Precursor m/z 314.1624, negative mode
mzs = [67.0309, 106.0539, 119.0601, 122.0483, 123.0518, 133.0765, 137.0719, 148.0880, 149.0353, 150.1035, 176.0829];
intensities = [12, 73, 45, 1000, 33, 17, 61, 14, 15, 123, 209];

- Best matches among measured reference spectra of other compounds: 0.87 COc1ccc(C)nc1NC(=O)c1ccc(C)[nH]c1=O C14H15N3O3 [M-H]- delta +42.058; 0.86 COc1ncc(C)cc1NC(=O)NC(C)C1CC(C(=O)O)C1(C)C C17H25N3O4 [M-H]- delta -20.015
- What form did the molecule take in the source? [M-H]-
- Formula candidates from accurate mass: C16H21N5O2 (+0.5 ppm), C15H25NO6 (+4.7 ppm), C12H27ClFN3O3 (-9.0 ppm); 23 CHNOPSFCl formulas within 10 ppm
- what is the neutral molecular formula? C16H21N5O2
- Deduced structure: COc1ncc(C)cc1NC(=O)N1CCCCC1c1cn[nH]c1
- Which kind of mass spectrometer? Bruker timsTOF Pro 2
- Which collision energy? 40 eV
- CCS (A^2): 178.9
